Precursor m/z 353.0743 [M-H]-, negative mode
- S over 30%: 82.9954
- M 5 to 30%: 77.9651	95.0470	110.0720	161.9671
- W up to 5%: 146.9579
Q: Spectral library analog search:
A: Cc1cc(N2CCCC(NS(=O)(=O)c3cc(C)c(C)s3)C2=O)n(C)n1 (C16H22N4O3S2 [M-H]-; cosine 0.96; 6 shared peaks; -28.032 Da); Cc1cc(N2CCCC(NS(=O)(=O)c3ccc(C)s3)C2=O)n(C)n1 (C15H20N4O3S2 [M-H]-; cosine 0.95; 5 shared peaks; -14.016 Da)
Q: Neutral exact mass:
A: 354.0820
Q: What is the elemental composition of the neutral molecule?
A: C14H18N4O3S2
Q: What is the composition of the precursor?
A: C14H17N4O3S2-
Q: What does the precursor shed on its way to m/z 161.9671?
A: C10H13N3O
Q: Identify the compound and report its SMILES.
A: Cc1cc(N2CCCC(NS(=O)(=O)c3cccs3)C2=O)n(C)n1
Q: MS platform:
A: Bruker timsTOF Pro 2
Q: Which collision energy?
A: 60 eV
Q: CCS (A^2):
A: 181.0
